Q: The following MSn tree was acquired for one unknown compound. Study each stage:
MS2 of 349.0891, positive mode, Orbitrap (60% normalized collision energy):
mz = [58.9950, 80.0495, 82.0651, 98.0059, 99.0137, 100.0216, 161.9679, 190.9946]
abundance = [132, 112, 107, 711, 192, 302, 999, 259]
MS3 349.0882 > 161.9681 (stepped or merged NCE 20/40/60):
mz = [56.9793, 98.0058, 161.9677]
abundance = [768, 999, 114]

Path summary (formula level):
C13H21N2O5S2+ -(C9H17NO3)-> C4H4NO2S2+
ADDUCT	[M+H]+
FORMULA	C13H20N2O5S2
SMILES	OC(=O)C(C)(C)C1(O)CCN(S(=O)(=O)c2cnc(C)s2)CC1
